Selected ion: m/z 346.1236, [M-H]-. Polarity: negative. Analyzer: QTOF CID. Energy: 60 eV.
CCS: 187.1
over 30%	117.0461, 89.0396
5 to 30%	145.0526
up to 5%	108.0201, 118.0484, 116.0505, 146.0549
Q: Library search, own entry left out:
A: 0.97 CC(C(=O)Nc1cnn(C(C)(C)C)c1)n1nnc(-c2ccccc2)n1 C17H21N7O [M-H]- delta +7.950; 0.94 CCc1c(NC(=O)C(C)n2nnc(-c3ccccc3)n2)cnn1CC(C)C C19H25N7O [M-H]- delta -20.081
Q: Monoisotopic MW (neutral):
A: 347.1306
Q: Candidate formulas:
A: C15H15F2N7O (+0.8 ppm), C15H23FNO5P (+3.1 ppm), C12H22ClN7OS (+3.9 ppm), C18H22NO4P (+6.4 ppm), C17H24ClF2NS (+6.5 ppm); 71 CHNOPSFCl formulas within 10 ppm
Q: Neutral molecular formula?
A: C15H15F2N7O
Q: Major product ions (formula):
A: 108.0201 C4H2N3O-
Q: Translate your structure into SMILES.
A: CC(C(=O)Nc1cnn(CC(F)F)c1)n1nnc(-c2ccccc2)n1
